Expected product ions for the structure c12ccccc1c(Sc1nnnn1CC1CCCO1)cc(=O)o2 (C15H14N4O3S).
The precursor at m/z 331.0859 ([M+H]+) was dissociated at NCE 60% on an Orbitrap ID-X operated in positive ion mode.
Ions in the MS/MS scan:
• 43.0177 100 <C2H3O+>
• 67.0539 83 <C5H7+>
• 71.0488 81 <C4H7O+>
• 57.0696 43 <C4H9+>
• 121.0103 42
• 89.0382 36
• 178.0081 24
• 204.0112 24
• 85.0644 22 <C5H9O+>
• 55.0540 19 <C4H7+>
• 41.0385 19 <C3H5+>
• 137.0052 18
• 149.0053 18 <C8H5OS+>
• 133.0101 15 <C8H5S+>
• 116.0492 14
• 151.0207 12 <C8H7OS+>
